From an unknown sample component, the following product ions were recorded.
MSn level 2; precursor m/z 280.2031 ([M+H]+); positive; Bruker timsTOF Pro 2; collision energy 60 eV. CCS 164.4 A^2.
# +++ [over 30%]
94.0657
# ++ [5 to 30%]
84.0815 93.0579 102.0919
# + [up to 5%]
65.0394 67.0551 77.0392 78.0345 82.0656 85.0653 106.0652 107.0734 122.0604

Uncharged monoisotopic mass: 279.1947. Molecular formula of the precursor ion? C15H26N3O2+. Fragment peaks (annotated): 102.0919 C5H12NO+, 94.0657 C6H8N+, 93.0579 C6H7N+, 84.0815 C5H10N+, 82.0656 C5H8N+, 78.0345 C5H4N+, 67.0551 C5H7+. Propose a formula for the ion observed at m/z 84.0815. C5H10N+. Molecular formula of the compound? C15H25N3O2. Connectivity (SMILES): CC(CCc1cccn1C)NC(=O)N1CCCC1CO.
